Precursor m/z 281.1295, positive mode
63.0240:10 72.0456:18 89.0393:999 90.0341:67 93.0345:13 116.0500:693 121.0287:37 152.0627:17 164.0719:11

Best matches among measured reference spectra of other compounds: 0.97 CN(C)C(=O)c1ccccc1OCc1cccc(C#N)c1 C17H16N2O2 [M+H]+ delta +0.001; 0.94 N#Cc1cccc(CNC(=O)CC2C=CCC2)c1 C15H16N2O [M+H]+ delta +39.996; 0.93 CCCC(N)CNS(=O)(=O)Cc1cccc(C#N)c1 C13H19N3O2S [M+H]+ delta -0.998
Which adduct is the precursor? [M+H]+
What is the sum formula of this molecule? C17H16N2O2
Which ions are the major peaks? 121.0287 C7H5O2+, 116.0500 C8H6N+, 89.0393 C7H5+
Library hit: 2-[(4-cyanophenyl)methoxy]-N,N-dimethylbenzamide
Structure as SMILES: CN(C)C(=O)c1ccccc1OCc1ccc(C#N)cc1
Which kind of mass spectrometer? Bruker timsTOF Pro 2
Which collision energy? 60 eV
